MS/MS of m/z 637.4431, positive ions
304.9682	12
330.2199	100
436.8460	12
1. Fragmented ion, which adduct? [2M+Na]+
2. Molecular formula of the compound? C17H29N3O2
3. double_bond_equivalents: 5
4. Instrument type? Bruker timsTOF Pro 2
5. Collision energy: 20 eV
6. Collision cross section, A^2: 255.3
